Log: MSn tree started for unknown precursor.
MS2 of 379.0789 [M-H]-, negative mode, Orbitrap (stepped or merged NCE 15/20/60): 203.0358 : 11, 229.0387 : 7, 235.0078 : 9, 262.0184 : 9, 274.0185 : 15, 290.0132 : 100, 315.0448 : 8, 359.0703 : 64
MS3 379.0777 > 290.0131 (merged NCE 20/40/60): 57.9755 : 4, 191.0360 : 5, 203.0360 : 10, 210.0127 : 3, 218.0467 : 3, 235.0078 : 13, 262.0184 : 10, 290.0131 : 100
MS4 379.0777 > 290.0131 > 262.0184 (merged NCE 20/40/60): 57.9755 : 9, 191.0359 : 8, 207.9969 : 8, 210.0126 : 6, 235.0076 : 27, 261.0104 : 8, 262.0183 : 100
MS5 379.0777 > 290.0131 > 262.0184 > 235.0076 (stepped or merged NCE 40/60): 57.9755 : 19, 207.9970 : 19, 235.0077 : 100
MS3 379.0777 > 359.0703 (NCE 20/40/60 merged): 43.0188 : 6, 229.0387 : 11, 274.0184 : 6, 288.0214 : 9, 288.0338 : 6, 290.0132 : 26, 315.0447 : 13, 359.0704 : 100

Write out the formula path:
C18H12FN6OS- -(FH)-> C18H11N6OS-
Molecular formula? C18H13FN6OS. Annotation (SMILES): N#Cc1ccc(-c2c(-c3ncn[nH]3)sc(N3CCOCC3)c2C#N)c(F)c1.
